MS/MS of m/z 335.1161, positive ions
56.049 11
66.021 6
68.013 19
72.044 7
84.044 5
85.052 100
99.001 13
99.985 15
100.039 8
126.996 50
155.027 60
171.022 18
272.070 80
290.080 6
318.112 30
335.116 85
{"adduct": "[M+Na]+", "formula": "C18H17FN2O2", "fragments": "171.022 C9H5FNaO+, 85.052 C4H7NO+, 84.044 C4H6NO+, 56.049 C3H6N+", "smiles": "CC(=O)Nc1cccc(NC(=O)C2(c3ccc(F)cc3)CC2)c1", "instrument": "Orbitrap ID-X, MSn scans merged into one pseudo-MS2", "collision_energy": "stepped or merged NCE 20/40/45/60"}
